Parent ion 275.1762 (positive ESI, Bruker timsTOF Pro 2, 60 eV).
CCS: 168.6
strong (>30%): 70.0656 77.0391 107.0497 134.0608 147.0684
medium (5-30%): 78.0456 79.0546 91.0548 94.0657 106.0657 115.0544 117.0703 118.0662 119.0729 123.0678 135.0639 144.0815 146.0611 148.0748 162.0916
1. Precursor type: [M+H]+
2. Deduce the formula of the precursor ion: C16H23N2O2+
3. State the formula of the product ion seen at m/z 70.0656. C4H8N+
4. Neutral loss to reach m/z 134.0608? C8H15NO
5. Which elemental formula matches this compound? C16H22N2O2
6. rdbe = 7
7. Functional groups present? amide, primary amine, benzene ring
8. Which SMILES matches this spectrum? CC1CN(C(=O)CC2(N)CCC2)c2ccc(C)cc2O1
